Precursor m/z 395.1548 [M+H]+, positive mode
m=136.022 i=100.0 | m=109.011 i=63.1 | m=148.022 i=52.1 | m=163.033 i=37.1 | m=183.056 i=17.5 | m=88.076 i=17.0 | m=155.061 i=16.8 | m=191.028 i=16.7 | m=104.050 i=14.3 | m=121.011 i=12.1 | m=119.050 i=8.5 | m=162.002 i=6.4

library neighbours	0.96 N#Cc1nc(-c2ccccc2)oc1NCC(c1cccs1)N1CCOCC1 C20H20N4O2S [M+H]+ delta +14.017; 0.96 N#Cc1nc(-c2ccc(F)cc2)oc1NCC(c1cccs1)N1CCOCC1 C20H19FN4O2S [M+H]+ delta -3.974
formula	C21H22N4O2S
smiles	Cc1ccc(-c2nc(C#N)c(NCC(c3cccs3)N3CCOCC3)o2)cc1
instrument	Bruker timsTOF Pro 2
collision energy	40 eV
ccs	198.7
